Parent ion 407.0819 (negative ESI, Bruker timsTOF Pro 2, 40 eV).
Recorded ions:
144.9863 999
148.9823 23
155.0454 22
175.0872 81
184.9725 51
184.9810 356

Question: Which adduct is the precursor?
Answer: [M+HCOO]-
Question: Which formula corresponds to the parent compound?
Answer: C18H16ClFN2O3
Question: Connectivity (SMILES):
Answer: NC(=O)c1cccc2c1CCCN2C(=O)COc1ccc(F)cc1Cl
